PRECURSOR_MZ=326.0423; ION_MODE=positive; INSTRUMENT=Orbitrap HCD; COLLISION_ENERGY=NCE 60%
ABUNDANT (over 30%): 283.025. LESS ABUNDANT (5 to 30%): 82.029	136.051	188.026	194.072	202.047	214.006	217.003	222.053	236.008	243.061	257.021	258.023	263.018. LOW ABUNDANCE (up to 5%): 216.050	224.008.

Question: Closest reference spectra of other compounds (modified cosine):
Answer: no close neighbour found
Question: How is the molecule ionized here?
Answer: [M+H]+
Question: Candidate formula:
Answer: C13H7ClF3N5
Question: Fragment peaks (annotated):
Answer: 257.021 C12H7ClF3N+; 222.053 C12H7F3N+; 188.026 C11H7ClN+
Question: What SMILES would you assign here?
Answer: FC(F)(F)c1cc(-c2cncc(-c3nn[nH]n3)c2)ccc1Cl
